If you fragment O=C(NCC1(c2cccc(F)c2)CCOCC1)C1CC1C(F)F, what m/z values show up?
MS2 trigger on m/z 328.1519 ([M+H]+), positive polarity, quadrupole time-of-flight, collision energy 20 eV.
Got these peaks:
109.045 / 37 = C7H6F+, 116.051 / 56 = C5H7FNO+, 119.031 / 265 = C5H5F2O+, 123.060 / 47 = C8H8F+, 136.057 / 171 = C5H8F2NO+, 147.061 / 122, 148.058 / 136 = C6H8F2NO+, 149.076 / 47 = C10H10F+, 163.092 / 37 = C11H12F+, 175.092 / 201 = C12H12F+, 193.102 / 92 = C12H14FO+, 210.130 / 170, 308.145 / 55 = C17H20F2NO2+, 310.142 / 61 = C17H19F3NO+, 328.153 / 999 = C17H21F3NO2+
CCS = 172.6
